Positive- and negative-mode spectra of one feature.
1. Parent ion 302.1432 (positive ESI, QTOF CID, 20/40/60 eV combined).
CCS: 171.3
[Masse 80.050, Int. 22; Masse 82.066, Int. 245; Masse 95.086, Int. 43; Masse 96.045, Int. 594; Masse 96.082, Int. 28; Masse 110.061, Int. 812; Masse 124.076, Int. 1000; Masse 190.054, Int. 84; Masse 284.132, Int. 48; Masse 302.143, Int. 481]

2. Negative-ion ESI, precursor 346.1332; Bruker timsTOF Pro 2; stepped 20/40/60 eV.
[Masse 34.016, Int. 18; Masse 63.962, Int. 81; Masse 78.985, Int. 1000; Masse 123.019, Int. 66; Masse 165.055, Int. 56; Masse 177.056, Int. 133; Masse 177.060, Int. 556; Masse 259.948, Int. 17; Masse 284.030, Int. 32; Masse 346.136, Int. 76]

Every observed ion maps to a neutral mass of 301.1359 from 302.1432 as [M+H]+; 301.1350 from 346.1332 as [M+HCOO]-.
{"formula": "C14H23NO4S", "fragments": "from the [M+H]+ precursor, 190.054 C7H12NO3S+, 124.076 C7H10NO+, 110.061 C6H8NO+, 96.045 C5H6NO+, 82.066 C5H8N+", "smiles": "CCc1noc(C)c1CS(=O)(=O)CC1(O)CCCCC1"}
